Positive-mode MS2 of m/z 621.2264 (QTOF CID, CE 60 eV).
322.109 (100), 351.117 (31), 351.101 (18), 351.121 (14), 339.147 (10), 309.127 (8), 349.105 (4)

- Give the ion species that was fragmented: [2M+Na]+
- Empirical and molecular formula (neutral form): C14H21NO4S
